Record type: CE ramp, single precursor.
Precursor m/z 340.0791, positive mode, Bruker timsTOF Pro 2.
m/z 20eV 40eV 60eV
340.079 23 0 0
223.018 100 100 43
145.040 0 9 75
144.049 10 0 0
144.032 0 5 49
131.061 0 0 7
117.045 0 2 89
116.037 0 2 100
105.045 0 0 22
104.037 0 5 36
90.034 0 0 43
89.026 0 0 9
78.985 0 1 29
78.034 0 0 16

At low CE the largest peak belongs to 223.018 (C9H7N2O3S+); by high CE, 116.037 (C7H4N2+) is largest.
ADDUCT: [M+H]+
FORMULA: C14H17N3O3S2
SMILES: CS(=O)(=O)c1nc(C(=O)N2CCCSCC2)c2ccccn12
